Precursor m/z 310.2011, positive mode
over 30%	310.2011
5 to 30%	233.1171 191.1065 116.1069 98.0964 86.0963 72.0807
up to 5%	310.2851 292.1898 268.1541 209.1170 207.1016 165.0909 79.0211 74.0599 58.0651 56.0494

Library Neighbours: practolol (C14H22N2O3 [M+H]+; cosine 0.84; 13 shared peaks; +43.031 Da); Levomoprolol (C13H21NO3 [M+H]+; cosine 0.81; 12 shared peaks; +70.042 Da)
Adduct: [M+H]+
Neutral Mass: 309.1940
Candidate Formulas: C17H27NO4 (-0.6 ppm), C18H28FNS (+3.8 ppm), C14H28FNO5 (-4.3 ppm), C18H23N5 (-4.9 ppm); 9 CHNOPSFCl formulas within 5 ppm
Formula: C17H27NO4
Fragments: 268.1541 C14H22NO4+, 233.1171 C14H17O3+, 191.1065 C12H15O2+, 116.1069 C6H14NO+, 98.0964 C6H12N+, 86.0963 C5H12N+, 74.0599 C3H8NO+, 72.0807 C4H10N+
Rdbe: 5
Groups: ester; alcohol; secondary amine; benzene ring
Name: Metipranolol
Smiles: CC(=O)Oc1c(C)cc(OCC(O)CNC(C)C)c(C)c1C
Instrument: Orbitrap ID-X
Collision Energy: NCE 20
